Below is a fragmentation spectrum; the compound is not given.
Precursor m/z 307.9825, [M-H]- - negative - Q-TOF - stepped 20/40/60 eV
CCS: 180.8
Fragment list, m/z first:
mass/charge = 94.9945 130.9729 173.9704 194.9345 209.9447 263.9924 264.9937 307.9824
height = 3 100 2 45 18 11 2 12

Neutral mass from [M-H]-: 307.9825 + 1.0073 = 308.9898 Da.
Of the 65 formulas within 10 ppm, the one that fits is C10H12ClNO4S2 (+0.5 ppm, RDBE 5).
Main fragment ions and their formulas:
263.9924 C9H11ClNO2S2-, loss of carbon dioxide (CO2)
209.9447 C5H5ClNO2S2-, loss of C5H6O2
194.9345 C5H4ClO2S2-, loss of C5H7NO2
130.9729 C5H4ClS-, loss of C5H7NO4S
Putative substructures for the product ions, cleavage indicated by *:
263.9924 *C1CC(NS(=O)(=O)c2cc(C)c(Cl)s2)C1
209.9447 *NS(=O)(=O)c1cc(C)c(Cl)s1
194.9345 *S(=O)(=O)c1cc(C)c(Cl)s1
130.9729 *c1cc(C)c(Cl)s1
Annotation: Cc1cc(S(=O)(=O)NC2CC(C(=O)O)C2)sc1Cl, C10H12ClNO4S2
